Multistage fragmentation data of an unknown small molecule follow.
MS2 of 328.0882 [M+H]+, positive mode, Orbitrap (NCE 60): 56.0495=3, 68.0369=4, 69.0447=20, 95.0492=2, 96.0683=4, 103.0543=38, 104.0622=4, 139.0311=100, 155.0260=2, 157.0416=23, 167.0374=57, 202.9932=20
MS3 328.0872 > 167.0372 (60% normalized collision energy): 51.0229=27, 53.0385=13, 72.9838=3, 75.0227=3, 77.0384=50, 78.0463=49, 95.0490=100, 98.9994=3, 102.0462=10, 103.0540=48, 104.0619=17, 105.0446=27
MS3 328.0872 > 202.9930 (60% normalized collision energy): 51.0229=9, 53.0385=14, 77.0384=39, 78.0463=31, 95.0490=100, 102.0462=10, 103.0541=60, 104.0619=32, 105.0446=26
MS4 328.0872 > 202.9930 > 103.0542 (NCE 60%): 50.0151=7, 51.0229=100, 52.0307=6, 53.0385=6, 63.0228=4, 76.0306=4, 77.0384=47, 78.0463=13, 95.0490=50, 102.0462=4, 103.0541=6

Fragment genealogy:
C14H19ClN3O2S+ -(C6H11N3)-> C8H8ClO2S+ -(ClHO2S)-> C8H7+
1. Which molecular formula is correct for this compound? C14H18ClN3O2S
2. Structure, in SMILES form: Cc1cc(Cl)c(C)cc1S(=O)(=O)NCCCn1ccnc1
